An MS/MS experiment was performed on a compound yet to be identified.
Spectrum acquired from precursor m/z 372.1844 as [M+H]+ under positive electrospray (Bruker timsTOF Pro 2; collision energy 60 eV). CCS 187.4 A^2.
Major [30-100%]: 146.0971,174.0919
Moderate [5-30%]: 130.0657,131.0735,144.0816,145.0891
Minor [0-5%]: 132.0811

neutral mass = 371.1764
formula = C21H26ClN3O
smiles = CN1C(=O)CCc2cc(CNCC(c3ccccc3Cl)N(C)C)ccc21
